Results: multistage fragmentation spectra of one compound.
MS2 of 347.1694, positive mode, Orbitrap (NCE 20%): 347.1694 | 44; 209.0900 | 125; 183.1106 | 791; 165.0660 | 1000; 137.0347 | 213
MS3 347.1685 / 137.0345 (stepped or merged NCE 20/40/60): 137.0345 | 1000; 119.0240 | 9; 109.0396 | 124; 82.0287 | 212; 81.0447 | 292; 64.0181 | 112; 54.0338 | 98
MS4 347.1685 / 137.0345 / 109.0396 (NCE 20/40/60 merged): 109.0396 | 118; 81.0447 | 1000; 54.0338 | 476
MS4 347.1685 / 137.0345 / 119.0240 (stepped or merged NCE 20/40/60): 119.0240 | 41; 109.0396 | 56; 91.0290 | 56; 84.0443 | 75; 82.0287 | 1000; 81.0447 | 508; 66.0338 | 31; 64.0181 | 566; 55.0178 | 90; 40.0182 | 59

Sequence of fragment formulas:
C15H22F3N4O2+, minus C9H17F3N2 gives C6H5N2O2+, minus CO gives C5H5N2O+
C15H22F3N4O2+, minus C9H17F3N2 gives C6H5N2O2+, minus H2O gives C6H3N2O+
{"adduct": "[M+H]+", "formula": "C15H21F3N4O2", "smiles": "CCOc1ncccc1NC(=O)N1CCN(CC(F)(F)F)C(C)C1"}
